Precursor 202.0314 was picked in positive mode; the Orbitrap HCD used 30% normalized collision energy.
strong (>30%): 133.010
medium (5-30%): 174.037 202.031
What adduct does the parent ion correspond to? [M+H-H2O]+. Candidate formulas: C5H12Cl2FN3O (+2.5 ppm), C11H9NO2S (-3.2 ppm), C5H8F3NO5 (-3.5 ppm), C9H3F2N5 (-4.4 ppm); 8 CHNOPSFCl formulas within 5 ppm. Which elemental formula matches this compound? C11H9NO2S. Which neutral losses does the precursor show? CO (carbon monoxide) to 174.037. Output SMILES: s1c(C)nc(-c2ccccc2)c1C(=O)O.
